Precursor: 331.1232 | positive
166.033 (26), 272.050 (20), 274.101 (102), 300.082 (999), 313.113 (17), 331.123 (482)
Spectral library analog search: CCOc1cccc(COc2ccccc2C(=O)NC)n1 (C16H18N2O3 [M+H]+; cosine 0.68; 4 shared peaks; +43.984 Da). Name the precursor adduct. [M+H]+. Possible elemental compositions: C16H18N4O2S (+2.7 ppm), C13H22N4O2S2 (-7.6 ppm), C17H19N2O3P (+7.9 ppm), C21H18N2S (-9.5 ppm); 69 CHNOPSFCl formulas within 10 ppm. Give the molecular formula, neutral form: C16H18N4O2S. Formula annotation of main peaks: 300.082 C15H14N3O2S+, 274.101 C14H16N3OS+. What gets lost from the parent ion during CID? CH5N (methylamine) to 300.082. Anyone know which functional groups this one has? amide; urea; thioether; benzene ring; pyridine. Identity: 6-(ethylsulfanyl)-N-{3-[(methylcarbamoyl)amino]phenyl}pyridine-3-carboxamide. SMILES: CCSc1ccc(C(=O)Nc2cccc(NC(=O)NC)c2)cn1. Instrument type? Bruker timsTOF Pro 2. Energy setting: 20 eV. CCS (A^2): 173.9.
